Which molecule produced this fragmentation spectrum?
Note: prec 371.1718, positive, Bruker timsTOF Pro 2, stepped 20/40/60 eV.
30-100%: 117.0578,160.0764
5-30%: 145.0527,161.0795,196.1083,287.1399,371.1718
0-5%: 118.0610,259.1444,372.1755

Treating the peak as [M+H]+ leaves a neutral of 371.1718 - 1.0073 = 370.1645 Da.
Even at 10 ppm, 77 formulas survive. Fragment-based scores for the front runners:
C12H22N10O2S -0.7 ppm, 98%
C19H22N4O4 +1.1 ppm, 98%
C16H23FN4O5 -2.0 ppm, 98%
C17H27N2O5P -3.3 ppm, 98%
C14H23ClN8O2 +3.4 ppm, 98%
Equal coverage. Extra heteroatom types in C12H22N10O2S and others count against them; C19H22N4O4 stands (+1.1 ppm, RDBE 11).
Here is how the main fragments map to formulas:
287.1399 C16H19N2O3+, loss of C3H4N2O
196.1083 C9H14N3O2+, loss of C10H9NO2
160.0764 C10H10NO+, loss of C9H13N3O3
117.0578 C8H7N+, loss of C11H16N3O4
Output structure COc1ccc2c(ccn2CC(=O)N2CC(OC)CC2c2nnc(C)o2)c1, formula C19H22N4O4.
